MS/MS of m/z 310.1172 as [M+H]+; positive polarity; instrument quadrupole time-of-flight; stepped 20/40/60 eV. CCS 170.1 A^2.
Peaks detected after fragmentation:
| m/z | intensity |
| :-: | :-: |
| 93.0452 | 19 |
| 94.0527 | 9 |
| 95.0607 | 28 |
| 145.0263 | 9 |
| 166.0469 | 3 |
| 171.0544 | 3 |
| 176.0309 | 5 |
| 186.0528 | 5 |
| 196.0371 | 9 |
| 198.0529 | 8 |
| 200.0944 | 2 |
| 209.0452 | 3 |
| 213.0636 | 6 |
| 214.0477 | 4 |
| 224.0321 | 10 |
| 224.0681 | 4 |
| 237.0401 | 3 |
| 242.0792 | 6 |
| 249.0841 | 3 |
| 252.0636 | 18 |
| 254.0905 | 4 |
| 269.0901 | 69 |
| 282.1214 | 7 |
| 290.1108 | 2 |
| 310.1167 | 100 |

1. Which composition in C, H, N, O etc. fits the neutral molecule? C15H14F3N3O
2. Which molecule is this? N-ethyl-2-methyl-N-[4-(trifluoromethyl)phenyl]pyrimidine-4-carboxamide
3. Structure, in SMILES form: CCN(C(=O)c1ccnc(C)n1)c1ccc(C(F)(F)F)cc1
